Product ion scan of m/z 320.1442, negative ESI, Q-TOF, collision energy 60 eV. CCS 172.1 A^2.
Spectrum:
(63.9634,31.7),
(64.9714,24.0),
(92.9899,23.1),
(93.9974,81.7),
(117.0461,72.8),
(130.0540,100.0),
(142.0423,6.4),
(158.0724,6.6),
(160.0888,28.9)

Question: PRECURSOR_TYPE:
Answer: [M-H]-
Question: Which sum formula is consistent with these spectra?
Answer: C16H23N3O2S
Question: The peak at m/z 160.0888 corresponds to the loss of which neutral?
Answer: C7H12O2S
Question: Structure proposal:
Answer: CN(Cc1nc2ccccc2[nH]1)S(=O)(=O)CCC1CCCC1
